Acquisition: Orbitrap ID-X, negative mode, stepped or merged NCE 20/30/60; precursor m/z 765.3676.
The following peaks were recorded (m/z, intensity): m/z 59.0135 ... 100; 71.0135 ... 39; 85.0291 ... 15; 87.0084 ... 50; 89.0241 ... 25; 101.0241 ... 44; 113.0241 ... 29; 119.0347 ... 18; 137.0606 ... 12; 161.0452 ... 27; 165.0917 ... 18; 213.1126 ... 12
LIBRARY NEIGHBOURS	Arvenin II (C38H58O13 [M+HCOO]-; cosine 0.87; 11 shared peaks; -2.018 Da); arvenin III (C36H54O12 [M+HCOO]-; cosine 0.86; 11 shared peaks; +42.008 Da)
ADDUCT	[M+HCOO]-
FORMULA	C38H56O13
PRECURSOR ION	C39H57O15-
FRAGMENTS	101.0241 C4H5O3-, 87.0084 C3H3O3-, 59.0135 C2H3O2-
GROUPS	ester; ketone; alcohol; glycoside; steroid-type tetracycle
SMILES	CC(=O)OC(C)(C)C=CC(=O)C(C)(O)C1C(O)CC2(C)C3CC=C4C(CC(OC5OC(CO)C(O)C(O)C5O)C(=O)C4(C)C)C3(C)C(=O)CC12C
NAME	Arvenin I
